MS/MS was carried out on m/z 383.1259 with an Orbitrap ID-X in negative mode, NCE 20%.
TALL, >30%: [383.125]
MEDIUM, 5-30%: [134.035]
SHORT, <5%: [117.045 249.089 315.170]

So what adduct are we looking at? [M-H]-
Which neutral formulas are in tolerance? C14H26Cl2N4O4 (+0.2 ppm), C21H16N6O2 (-0.8 ppm), C10H21FN8O5S (-2.1 ppm); 68 CHNOPSFCl formulas within 5 ppm
Which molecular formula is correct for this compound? C21H16N6O2
Deduced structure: O=C(Nc1cccc(Cn2nc3ccccn3c2=O)c1)c1ccc2cncn2c1
